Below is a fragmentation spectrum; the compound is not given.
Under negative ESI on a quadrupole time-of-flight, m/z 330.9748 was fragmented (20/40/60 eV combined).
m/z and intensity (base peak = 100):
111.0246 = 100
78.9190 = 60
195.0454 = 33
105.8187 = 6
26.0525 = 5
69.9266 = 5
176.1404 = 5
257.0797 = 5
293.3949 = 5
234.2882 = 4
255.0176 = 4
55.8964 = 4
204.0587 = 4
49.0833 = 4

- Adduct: [M-H]-
- If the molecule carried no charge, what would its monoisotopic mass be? 331.9830
- Which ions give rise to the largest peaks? 78.9190 Br-
- What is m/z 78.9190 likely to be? Br-
- Interpret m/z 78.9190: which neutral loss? C11H12N2O3S
- Key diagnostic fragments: 78.9190 = bromide
- Which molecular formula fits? C11H13BrN2O3S
- Structure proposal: CCC(=O)N1CCc2cc(Br)c(S(N)(=O)=O)cc21
